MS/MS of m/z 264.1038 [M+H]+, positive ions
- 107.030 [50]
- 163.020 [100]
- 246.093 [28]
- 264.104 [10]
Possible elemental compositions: C7H14FN7OS (+0.3 ppm), C14H14FNO3 (+2.9 ppm), C11H19Cl2N3 (+3.5 ppm), C14H17NO2S (-5.6 ppm), C8H16F3NO5 (-5.8 ppm); 20 CHNOPSFCl formulas within 10 ppm. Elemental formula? C14H14FNO3. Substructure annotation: amide, alcohol, benzene ring, pyrrolidine, furan, aryl fluoride. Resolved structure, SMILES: CC1(O)CCN(C(=O)c2cc3cc(F)ccc3o2)C1. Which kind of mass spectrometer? Bruker timsTOF Pro 2. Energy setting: stepped 20/40/60 eV.
